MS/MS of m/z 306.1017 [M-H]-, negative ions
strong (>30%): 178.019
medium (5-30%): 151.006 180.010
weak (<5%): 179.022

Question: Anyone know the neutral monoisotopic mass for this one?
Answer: 307.1088
Question: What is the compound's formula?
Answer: C15H18ClN3O2
Question: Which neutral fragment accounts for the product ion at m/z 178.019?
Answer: C7H12O2
Question: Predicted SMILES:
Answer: OC1(CCNc2ccc3cc(Cl)cnc3n2)CCOCC1
Question: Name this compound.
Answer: 4-{2-[(6-chloro-1,8-naphthyridin-2-yl)amino]ethyl}oxan-4-ol
Question: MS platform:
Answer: Bruker timsTOF Pro 2
Question: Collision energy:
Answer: 60 eV
Question: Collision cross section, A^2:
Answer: 174.9
